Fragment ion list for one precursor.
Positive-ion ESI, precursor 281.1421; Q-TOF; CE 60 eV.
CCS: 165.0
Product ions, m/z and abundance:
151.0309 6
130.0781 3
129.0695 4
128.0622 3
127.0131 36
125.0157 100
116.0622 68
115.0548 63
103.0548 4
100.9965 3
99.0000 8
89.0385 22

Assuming [M+H]+, what neutral mass results? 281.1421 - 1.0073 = 280.1348 Da.
10 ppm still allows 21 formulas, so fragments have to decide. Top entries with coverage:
C15H21ClN2O +2.1 ppm, 88%
C14H21N2O2P +2.7 ppm, 88%
C13H17FN4O2 +4.5 ppm, 88%
The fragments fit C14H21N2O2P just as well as C15H21ClN2O, but the true formula is C15H21ClN2O (+2.1 ppm, RDBE 6).
Explained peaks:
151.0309 C9H8Cl+, loss of C6H14N2O
129.0695 C10H9+, loss of C5H13ClN2O
125.0157 C7H6Cl+, loss of C8H16N2O; chlorobenzyl
116.0622 C9H8+, loss of C6H14ClN2O
115.0548 C9H7+, loss of C6H15ClN2O
103.0548 C8H7+, loss of C7H15ClN2O
89.0385 C7H5+, loss of C8H17ClN2O
Candidate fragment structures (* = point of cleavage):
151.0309 *CCC(*)c1ccc(Cl)cc1
125.0157 *C(*)c1ccc(Cl)cc1
Record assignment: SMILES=CC(N)C(=O)N1CCCCCC1c1ccc(Cl)cc1; formula=C15H21ClN2O
